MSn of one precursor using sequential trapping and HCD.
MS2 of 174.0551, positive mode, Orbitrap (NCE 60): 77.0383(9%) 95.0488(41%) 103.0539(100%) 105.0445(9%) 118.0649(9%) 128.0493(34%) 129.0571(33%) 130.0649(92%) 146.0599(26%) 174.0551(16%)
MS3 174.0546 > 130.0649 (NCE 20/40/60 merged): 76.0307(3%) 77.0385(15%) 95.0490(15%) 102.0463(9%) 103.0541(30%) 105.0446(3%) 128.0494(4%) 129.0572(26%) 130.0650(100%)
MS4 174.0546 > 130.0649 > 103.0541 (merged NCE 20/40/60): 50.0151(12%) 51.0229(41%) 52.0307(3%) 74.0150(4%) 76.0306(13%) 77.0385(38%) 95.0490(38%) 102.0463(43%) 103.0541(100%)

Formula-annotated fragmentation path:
C10H8NO2+ -(CO2)-> C9H8N+ -(CHN)-> C8H7+
ADDUCT	[M+H]+
FORMULA	C10H7NO2
NAME	Isoquinoline-6-carboxylic acid
SMILES	O=C(O)c1ccc2cnccc2c1
